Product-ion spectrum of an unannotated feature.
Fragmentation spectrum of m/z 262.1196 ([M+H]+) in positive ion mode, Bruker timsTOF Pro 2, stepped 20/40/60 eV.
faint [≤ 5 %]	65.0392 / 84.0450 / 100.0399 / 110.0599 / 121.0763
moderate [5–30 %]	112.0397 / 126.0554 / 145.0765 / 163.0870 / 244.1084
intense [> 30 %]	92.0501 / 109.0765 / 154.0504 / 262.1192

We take [M+H]+, so the intact neutral weighs 262.1196 - 1.0073 = 261.1123 Da.
Candidates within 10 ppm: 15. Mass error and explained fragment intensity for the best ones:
C10H16FN3O4 -0.6 ppm, 86%
C13H15N3O3 +3.8 ppm, 100%
C11H17F2N3S +4.6 ppm, 76%
C10H19N3O3S -9.1 ppm, 86%
The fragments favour C13H15N3O3 (+3.8 ppm; RDBE 8).
Fragment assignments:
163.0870 C9H11N2O+, loss of C4H5NO2
154.0504 C7H8NO3+, loss of C6H8N2
126.0554 C6H8NO2+, loss of C7H8N2O
109.0765 C6H9N2+, loss of C7H7NO3
92.0501 C6H6N+, loss of C7H10N2O3
The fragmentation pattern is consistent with Cc1cccc(NC(=O)CCN2C(=O)CCC2=O)n1, formula C13H15N3O3.
